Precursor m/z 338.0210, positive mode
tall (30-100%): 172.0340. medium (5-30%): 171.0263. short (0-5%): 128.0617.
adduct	[M+H]+
formula	C15H16BrNOS
precursor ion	C15H17BrNOS+
fragments	172.0340 C11H8S+; 171.0263 C11H7S+
name	4-[(5-bromo-2-phenyl-3-thienyl)methyl]morpholine
smiles	c1cccc(-c2sc(Br)cc2CN2CCOCC2)c1
instrument	Orbitrap ID-X
collision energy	NCE 60%
